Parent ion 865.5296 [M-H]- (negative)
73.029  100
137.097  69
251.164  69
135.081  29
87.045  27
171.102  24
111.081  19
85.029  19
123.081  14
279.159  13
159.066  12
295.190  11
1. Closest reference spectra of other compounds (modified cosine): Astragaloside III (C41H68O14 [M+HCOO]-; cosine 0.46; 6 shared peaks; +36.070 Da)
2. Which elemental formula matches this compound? C47H78O14
3. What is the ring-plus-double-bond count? 9
4. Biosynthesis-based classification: Polyketides; Polyethers; Polyether ionophores
5. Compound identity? Dianemycin
6. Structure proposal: COC1CCC(OC2CC(C3(C)CCC4(CC(O)C(C)C(C(C)C=C(C)C(=O)C(C)CC(C)C(=O)O)O4)O3)OC3(OC(C4OC(O)(CO)C(C)CC4C)CC3C)C2C)OC1C
7. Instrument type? Orbitrap ID-X
8. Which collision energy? NCE 45
